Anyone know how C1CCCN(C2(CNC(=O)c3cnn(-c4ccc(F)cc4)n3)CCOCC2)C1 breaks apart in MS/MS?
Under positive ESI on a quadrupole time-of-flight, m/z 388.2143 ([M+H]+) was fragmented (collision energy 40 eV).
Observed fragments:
strong (>30%): 86.097 [C5H12N+] 97.065 [C6H9O+] 190.042 [C9H5FN3O+]
medium (5-30%): 273.116 [C14H14FN4O+] 285.115 [C15H14FN4O+]
weak (<5%): 79.055 207.068 [C9H8FN4O+] 303.126 [C15H16FN4O2+]
Collision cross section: 196.1
